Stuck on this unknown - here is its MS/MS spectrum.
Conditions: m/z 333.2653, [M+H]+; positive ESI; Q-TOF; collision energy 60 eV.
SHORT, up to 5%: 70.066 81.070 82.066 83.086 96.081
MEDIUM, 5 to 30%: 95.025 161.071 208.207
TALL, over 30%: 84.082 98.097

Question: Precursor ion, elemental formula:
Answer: C19H33N4O+
Question: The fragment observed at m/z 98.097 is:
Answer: C6H12N+
Question: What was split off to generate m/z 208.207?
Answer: C5H7N3O
Question: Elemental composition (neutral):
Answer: C19H32N4O
Question: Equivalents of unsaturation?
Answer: 6
Question: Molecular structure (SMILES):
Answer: CNC(=O)c1ccn(C2CCCN(CCC3CCCCCC3)C2)n1
